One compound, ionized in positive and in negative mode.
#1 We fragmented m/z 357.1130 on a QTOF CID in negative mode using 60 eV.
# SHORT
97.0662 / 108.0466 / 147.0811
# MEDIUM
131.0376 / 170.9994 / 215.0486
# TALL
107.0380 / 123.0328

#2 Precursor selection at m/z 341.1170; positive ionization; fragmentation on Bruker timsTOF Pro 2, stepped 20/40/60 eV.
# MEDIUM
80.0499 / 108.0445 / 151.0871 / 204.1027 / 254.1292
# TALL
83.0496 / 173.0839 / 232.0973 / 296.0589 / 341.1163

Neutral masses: 358.1203 from 357.1130 as [M-H]-, 358.1203 from 341.1170 as [M+H-H2O]+.
Q: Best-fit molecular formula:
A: C15H22N2O6S
Q: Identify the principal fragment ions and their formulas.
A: from the [M-H]- precursor, 215.0486 C8H11N2O3S-, 170.9994 C6H5NO3S-, 131.0376 C8H5NO-, 123.0328 C6H5NO2-, 107.0380 C6H5NO-
Q: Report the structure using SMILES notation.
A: CN(C)S(=O)(=O)c1ccc(O)c(NC(=O)CC(C)(C)CC(=O)O)c1
